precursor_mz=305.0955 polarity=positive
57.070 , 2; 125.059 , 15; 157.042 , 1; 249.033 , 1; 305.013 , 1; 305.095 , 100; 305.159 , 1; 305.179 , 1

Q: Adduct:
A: [M+H]+
Q: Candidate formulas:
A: C15H16N2O3S (+0.2 ppm), C13H18F2N2S2 (+0.9 ppm), C23H12O (-1.9 ppm), C8H16N8OS2 (-2.1 ppm), C12H14F2N2O5 (+3.8 ppm); 29 CHNOPSFCl formulas within 5 ppm
Q: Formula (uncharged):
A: C15H16N2O3S
Q: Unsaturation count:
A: 9
Q: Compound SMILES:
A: CCCCc1c(O)nc2sc3cc(OC)ccc3n2c1=O
Q: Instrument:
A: Orbitrap ID-X
Q: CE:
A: NCE 20
